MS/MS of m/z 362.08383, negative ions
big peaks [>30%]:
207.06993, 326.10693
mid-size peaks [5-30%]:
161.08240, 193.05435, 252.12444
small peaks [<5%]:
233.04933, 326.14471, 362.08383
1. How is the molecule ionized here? [M+Cl]-
2. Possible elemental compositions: C14H19FN3O3P (-1.2 ppm), C18H18ClN3O (+1.8 ppm), C9H19F5N3O2P (+2.8 ppm), C16H17N5OS (-2.9 ppm), C9H22N5O4PS (+4.3 ppm); 24 CHNOPSFCl formulas within 5 ppm
3. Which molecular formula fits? C16H17N5OS
4. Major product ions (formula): 326.10693 C16H16N5OS-
5. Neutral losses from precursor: ClH (hydrogen chloride) to 326.10693
6. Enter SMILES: CC(C)c1nnc2ccc(SCC(=O)Nc3ccccc3)nn12
7. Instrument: Orbitrap ID-X
8. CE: NCE 20
